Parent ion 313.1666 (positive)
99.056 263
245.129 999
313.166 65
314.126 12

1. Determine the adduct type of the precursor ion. [M+H]+
2. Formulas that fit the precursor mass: C9H22ClFN8O (+1.3 ppm), C17H20N4O2 (+2.2 ppm), C12H26FN2O4P (-6.7 ppm), C10H17FN10O (+7.2 ppm); 31 CHNOPSFCl formulas within 10 ppm
3. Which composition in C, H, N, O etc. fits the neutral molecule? C17H20N4O2
4. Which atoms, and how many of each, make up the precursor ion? C17H21N4O2+
5. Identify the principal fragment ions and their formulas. 245.129 C14H17N2O2+; 99.056 C4H7N2O+
6. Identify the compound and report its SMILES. O=C(NCCn1ccnc1)N1CC=C(c2ccc(O)cc2)CC1
7. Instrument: Bruker timsTOF Pro 2
8. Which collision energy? 20 eV
9. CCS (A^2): 171.6
